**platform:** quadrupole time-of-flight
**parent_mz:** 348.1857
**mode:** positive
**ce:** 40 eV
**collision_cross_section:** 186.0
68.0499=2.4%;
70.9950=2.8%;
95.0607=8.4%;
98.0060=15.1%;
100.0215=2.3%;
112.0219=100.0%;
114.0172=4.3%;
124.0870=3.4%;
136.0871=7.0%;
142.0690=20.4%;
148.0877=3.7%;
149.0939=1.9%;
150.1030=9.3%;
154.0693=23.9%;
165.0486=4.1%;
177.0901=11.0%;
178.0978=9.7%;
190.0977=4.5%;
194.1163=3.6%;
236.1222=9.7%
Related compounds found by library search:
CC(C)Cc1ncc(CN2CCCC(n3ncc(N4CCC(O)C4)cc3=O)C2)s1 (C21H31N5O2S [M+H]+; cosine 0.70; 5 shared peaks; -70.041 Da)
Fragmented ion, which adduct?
[M+H]+
Empirical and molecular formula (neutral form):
C17H25N5OS
Annotation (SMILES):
CC(C)Cc1ncc(CNC2CCC(=O)NC2c2cnn(C)c2)s1
